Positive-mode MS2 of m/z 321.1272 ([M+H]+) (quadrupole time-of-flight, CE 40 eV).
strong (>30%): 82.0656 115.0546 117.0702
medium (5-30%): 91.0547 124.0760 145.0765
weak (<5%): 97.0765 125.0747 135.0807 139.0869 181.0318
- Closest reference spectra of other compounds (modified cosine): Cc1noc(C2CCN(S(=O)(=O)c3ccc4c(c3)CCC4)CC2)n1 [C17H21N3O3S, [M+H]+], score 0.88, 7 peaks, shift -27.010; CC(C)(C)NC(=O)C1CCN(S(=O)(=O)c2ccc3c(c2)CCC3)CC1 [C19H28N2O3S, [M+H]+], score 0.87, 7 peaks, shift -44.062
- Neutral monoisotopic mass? 320.1195
- Candidate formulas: C16H20N2O3S (+1.4 ppm), C18H21ClO3 (+6.3 ppm), C12H22ClN4O2P (+9.5 ppm); 55 CHNOPSFCl formulas within 10 ppm
- What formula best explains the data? C16H20N2O3S
- Looking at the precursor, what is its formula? C16H21N2O3S+
- Any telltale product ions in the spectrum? 91.0547 = benzyl/tropylium
- Structure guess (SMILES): C1CCc2cc(S(=O)(=O)NCCc3c(C)noc3C)ccc21
